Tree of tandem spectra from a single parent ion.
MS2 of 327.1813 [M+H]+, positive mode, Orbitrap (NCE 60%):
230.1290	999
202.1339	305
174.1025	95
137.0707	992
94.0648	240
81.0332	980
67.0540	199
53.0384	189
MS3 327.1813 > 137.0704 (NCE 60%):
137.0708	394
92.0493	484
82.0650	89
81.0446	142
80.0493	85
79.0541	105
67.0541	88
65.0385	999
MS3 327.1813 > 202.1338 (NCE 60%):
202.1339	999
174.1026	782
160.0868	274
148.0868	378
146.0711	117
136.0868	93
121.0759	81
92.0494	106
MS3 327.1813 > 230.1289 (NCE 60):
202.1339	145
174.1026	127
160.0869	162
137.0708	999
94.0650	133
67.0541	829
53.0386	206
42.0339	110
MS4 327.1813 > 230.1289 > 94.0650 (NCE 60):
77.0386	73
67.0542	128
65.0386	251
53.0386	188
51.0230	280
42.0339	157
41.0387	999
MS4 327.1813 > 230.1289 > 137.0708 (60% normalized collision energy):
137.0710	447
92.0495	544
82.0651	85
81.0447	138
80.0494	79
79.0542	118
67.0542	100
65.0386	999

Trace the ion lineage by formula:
C18H23N4O2+ -(C11H14N2O)-> C7H9N2O+
C18H23N4O2+ -(C6H7NO2)-> C12H16N3+
C18H23N4O2+ -(C5H7NO)-> C13H16N3O+ -(C7H8N2O)-> C6H8N+
C18H23N4O2+ -(C5H7NO)-> C13H16N3O+ -(C6H7N)-> C7H9N2O+
1. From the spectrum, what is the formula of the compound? C18H22N4O2
2. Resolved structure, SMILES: O=C(NCc1ccco1)C1CCCN(c2cc3c(nn2)CCC3)C1
